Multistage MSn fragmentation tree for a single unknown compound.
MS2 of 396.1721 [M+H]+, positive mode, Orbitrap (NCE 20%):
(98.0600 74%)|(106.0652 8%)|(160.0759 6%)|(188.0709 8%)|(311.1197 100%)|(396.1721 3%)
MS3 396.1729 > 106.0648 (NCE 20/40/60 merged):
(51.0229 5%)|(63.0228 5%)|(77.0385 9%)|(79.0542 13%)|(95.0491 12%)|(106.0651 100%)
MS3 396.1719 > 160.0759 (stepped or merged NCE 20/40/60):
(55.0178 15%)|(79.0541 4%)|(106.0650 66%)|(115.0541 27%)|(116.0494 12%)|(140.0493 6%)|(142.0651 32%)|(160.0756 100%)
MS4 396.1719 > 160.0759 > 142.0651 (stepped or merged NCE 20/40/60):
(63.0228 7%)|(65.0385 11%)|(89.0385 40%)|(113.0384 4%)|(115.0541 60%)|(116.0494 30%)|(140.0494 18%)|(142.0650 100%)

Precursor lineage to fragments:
C22H23FN3O3+ -(C15H15FN2O3)-> C7H8N+
C22H23FN3O3+ -(C12H13FN2O2)-> C10H10NO+ -(H2O)-> C10H8N+
formula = C22H22FN3O3
smiles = c1cccc(F)c1N1CC(C(=O)Nc2ccc(CN3CCCC3=O)cc2)CC1=O
